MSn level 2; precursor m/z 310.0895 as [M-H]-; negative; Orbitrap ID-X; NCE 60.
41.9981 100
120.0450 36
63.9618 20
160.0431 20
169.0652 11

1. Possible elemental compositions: C15H15F2NO4 (-0.4 ppm), C10H18F5NO2S (-3.4 ppm), C16H16F3NS (+3.9 ppm), C18H17NO2S (-3.9 ppm); 27 CHNOPSFCl formulas within 5 ppm
2. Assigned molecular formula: C15H15F2NO4
3. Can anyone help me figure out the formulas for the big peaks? 120.0450 C7H6NO-; 41.9981 CNO-
4. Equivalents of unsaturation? 8
5. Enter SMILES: O=C(O)c1cccc(C(=O)NCC23OCCCC2C3(F)F)c1
